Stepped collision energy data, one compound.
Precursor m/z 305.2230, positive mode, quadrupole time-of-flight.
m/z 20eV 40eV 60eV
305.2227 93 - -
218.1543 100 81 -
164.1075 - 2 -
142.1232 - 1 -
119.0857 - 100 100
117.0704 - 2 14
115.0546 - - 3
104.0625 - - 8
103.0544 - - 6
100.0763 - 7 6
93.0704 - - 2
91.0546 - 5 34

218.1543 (C14H20NO+) rules the low-energy spectrum, and 119.0857 (C9H11+) rules the high-energy one.
Which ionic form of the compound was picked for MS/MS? [M+H]+. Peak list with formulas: 218.1543 C14H20NO+, 119.0857 C9H11+, 117.0704 C9H9+, 91.0546 C7H7+. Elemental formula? C18H28N2O2. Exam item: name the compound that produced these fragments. 2-(4-ethylphenyl)-N-[4-(morpholin-4-yl)butan-2-yl]acetamide. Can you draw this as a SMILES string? CCc1ccc(CC(=O)NC(C)CCN2CCOCC2)cc1.
